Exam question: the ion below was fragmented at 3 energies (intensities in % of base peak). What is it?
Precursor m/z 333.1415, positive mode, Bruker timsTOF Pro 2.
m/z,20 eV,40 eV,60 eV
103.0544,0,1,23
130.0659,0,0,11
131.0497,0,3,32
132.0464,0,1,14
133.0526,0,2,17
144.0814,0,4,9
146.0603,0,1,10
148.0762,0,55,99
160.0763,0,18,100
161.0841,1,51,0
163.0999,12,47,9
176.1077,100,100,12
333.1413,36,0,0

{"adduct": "[M+H]+", "formula": "C18H18F2N2O2", "smiles": "COc1cccc2c1N(CC(=O)Nc1cc(F)cc(F)c1)CCC2", "name": "N-(3,5-difluorophenyl)-2-(8-methoxy-1,2,3,4-tetrahydroquinolin-1-yl)acetamide"}
